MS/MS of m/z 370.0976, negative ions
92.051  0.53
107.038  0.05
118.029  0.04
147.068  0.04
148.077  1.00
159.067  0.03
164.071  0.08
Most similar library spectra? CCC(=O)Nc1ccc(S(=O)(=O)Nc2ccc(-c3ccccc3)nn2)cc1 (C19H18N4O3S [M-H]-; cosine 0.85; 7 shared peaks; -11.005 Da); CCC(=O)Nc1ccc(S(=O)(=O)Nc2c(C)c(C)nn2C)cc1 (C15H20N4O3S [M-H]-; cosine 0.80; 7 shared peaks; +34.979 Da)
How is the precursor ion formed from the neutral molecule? [M-H]-
Composition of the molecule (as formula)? C17H17N5O3S
Structure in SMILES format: CCC(=O)Nc1ccc(S(=O)(=O)Nc2cc(-c3ccncc3)n[nH]2)cc1
Instrument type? Bruker timsTOF Pro 2
Which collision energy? 60 eV
CCS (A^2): 191.8
